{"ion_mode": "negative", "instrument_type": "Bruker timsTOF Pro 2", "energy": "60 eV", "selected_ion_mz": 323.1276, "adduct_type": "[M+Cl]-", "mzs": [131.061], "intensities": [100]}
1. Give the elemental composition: C15H20N4O2
2. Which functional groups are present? amide, alcohol, secondary amine, benzene ring, pyrrolidine, imidazole
3. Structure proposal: Cc1nc2ccccc2n1CCNC(=O)C1CC(O)CN1
4. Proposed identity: 4-hydroxy-N-[2-(2-methyl-1H-1,3-benzodiazol-1-yl)ethyl]pyrrolidine-2-carboxamide
